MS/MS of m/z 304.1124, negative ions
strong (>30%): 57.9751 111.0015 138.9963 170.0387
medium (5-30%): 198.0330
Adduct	[M-H]-
Candidate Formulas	C15H19N3O2S (-0.4 ppm), C14H21ClFNO3 (+0.9 ppm), C7H21ClFN7OS (-1.3 ppm), C8H22ClFN5O2P (+4.3 ppm), C8H16FN9OS (+4.7 ppm); 22 CHNOPSFCl formulas within 5 ppm
Formula	C15H19N3O2S
Precursor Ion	C15H18N3O2S-
Fragments	170.0387 C6H8N3OS-
Smiles	c1(CSc2ncc(CO)n2CC(=O)NC)ccccc1C
Instrument	Orbitrap ID-X
Collision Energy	NCE 60%
